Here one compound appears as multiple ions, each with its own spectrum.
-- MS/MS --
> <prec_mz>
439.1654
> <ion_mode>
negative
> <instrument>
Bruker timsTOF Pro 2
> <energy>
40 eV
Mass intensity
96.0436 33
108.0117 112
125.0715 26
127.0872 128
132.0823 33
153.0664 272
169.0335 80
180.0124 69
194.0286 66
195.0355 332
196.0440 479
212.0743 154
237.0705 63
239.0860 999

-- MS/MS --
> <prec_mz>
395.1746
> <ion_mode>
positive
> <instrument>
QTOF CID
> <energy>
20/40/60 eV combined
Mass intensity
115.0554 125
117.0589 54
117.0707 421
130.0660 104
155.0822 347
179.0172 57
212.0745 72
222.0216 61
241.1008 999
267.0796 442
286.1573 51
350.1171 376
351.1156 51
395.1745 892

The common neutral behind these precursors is 394.1672 from 439.1654 as [M+HCOO]-, 394.1673 from 395.1746 as [M+H]+.
Formula: C18H26N4O4S
Fragments: from the [M+HCOO]- precursor, 239.0860 C11H15N2O2S-; 212.0743 C10H14NO2S-; 196.0440 C9H10NO2S-; 153.0664 C7H9N2O2-; 127.0872 C6H11N2O-
Smiles: CN(C)S(=O)(=O)c1cccc2c1CCN(C(=O)NCC1(C)CCC(=O)N1)C2
